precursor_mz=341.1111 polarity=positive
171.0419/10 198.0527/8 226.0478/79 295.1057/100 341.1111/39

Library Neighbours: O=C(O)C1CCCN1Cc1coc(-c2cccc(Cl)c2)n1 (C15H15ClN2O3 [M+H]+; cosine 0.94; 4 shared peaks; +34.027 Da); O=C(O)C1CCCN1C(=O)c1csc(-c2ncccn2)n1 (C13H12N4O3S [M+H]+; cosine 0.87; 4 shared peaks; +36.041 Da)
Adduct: [M+H]+
Formula: C16H15F3N2O3
Smiles: C(=O)(O)C1CCCN1Cc1coc(-c2ccccc2C(F)(F)F)n1
Instrument: Orbitrap ID-X
Collision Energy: 20% (normalized)
